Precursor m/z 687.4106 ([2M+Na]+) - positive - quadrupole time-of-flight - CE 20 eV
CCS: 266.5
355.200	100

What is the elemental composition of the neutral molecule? C19H28N2O3
